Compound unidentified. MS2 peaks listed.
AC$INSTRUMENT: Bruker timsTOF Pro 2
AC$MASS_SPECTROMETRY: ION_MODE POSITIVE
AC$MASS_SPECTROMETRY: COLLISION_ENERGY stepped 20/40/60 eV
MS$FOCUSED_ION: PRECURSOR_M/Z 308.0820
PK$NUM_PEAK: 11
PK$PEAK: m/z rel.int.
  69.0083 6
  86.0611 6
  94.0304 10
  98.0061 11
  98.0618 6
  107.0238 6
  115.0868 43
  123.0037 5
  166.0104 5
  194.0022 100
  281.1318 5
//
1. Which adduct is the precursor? [M+H]+
2. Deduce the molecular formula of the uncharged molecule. C12H13N5O3S
3. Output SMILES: NC(=O)C1CCN(C(=O)Nc2nnc(-c3ccco3)s2)C1
